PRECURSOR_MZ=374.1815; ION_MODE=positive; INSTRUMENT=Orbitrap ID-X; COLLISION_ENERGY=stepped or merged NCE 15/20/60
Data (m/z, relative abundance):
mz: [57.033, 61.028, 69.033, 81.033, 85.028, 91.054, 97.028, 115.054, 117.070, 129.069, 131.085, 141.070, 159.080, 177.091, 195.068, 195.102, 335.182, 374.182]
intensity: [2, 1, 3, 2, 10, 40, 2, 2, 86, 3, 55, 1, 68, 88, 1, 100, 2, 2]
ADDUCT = [M+NH4]+
FORMULA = C17H24O8
SMILES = O=C(O)CC(CCc1ccccc1)OC1OC(CO)C(O)C(O)C1O
